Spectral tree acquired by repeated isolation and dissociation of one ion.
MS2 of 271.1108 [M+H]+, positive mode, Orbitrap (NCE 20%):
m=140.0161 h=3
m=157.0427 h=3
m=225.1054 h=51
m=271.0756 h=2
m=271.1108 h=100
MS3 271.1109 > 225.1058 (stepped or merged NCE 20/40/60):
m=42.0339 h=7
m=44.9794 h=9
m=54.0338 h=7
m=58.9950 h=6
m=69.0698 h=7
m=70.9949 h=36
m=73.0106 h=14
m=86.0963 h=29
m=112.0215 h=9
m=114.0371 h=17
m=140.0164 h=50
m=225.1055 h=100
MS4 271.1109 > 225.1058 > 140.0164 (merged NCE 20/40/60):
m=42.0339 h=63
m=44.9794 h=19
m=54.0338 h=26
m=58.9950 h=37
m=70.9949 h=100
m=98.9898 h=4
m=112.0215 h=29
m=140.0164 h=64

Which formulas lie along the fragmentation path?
C12H19N2O3S+ -(CH2O2)-> C11H17N2OS+ -(C5H11N)-> C6H6NOS+
1. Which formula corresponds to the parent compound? C12H18N2O3S
2. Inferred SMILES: Cc1nc(C)c(C(=O)NC(C)(C(=O)O)C(C)C)s1
